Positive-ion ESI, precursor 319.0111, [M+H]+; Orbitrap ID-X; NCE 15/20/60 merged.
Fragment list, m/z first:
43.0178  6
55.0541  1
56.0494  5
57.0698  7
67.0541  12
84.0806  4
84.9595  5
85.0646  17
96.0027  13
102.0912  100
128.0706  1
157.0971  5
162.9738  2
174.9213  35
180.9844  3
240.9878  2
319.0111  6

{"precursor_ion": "C11H16BrN2O2S+", "diagnostic_ions": "57.0698 = butyl cation", "formula": "C11H15BrN2O2S", "rdbe": "5", "groups": "urea; thiophene; aryl bromide", "smiles": "O=C(NCc1ccc(Br)s1)NCC1CCCO1"}
